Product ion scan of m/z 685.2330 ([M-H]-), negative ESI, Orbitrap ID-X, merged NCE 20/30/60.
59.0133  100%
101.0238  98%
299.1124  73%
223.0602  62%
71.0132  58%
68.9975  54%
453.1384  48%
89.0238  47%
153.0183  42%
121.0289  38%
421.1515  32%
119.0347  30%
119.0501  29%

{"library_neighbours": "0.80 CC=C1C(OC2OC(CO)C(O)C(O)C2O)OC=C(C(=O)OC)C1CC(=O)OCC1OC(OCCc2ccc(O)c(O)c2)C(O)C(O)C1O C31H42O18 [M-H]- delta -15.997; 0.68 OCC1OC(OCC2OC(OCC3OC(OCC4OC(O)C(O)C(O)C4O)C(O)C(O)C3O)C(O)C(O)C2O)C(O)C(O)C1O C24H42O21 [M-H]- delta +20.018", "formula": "C31H42O17", "fragments": "299.1124 C14H19O7-, 101.0238 C4H5O3-, 59.0133 C2H3O2-", "diagnostic_ions": "59.0133 = acetate or sugar cross-ring ion", "np_class": "Terpenoids > Monoterpenoids", "smiles": "CC=C1C(OC2OC(CO)C(O)C(O)C2O)OC=C(C(=O)OC)C1CC(=O)OCC1OC(OCCc2ccc(O)cc2)C(O)C(O)C1O", "name": "Nuezhenide", "reported_from": "Ligustrum lucidum, Ligustrum japonicum, Syringa vulgaris, among others"}
